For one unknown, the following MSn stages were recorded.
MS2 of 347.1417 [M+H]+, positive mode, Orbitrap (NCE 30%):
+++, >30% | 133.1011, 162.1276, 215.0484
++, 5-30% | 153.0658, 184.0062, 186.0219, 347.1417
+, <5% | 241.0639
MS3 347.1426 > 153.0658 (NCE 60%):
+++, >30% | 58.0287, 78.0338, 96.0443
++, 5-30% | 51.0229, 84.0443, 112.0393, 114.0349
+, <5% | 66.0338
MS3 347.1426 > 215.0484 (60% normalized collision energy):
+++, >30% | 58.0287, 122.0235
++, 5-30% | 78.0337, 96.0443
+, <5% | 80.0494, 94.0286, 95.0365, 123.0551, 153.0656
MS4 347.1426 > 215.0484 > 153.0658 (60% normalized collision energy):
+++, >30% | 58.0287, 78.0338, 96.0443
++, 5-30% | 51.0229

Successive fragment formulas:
C18H23N2O3S+ -(C10H12)-> C8H11N2O3S+ -(CH2OS)-> C7H9N2O2+
- What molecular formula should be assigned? C18H22N2O3S
- What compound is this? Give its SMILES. Cc1ccc(C)c(C(C)N(C)C(=O)c2ccc(S(C)(=O)=O)nc2)c1
